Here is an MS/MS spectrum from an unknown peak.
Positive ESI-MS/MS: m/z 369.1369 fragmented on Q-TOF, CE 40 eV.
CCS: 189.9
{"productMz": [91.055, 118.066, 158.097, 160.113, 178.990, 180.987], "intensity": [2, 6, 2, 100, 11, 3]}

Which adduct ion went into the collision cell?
[M+H]+
What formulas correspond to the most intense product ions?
178.990 C9H4ClO2+, 160.113 C11H14N+, 118.066 C8H8N+
m/z 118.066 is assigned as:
C8H8N+
Diagnostic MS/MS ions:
91.055 = benzyl/tropylium
Formula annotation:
C21H21ClN2O2
What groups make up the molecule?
amide, aniline nitrogen, benzene ring, pyrrolidine, furan, aryl chloride
Which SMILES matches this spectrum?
c1cccc(N2CCCC2)c1CN(C)C(=O)c1cc2cc(Cl)ccc2o1
